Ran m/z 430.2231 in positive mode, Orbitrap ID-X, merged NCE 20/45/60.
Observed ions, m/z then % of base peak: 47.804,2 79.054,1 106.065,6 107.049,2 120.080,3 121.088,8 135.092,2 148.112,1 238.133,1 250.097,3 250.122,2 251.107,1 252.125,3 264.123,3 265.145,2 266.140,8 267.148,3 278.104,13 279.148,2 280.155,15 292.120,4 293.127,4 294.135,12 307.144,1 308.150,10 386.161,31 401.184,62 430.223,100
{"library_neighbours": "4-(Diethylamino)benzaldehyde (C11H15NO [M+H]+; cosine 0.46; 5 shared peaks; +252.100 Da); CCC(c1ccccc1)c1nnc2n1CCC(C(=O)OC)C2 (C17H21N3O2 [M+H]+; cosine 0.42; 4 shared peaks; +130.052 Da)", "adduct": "[M+H]+", "candidate_formulas": "C12H29ClF5N9 (+0.8 ppm), C21H32FNO7 (-1.1 ppm), C25H27N5O2 (-1.5 ppm), C14H32FN7O5S (-2.7 ppm); 47 CHNOPSFCl formulas within 5 ppm", "formula": "C25H27N5O2", "fragments": "401.184 C23H23N5O2+; 386.161 C22H20N5O2+; 280.155 C16H18N5+", "rdbe": "15", "smiles": "CCN(CC)c1ccc(-n2nc3cc(C)c(NC(=O)COc4ccccc4)cc3n2)cc1"}
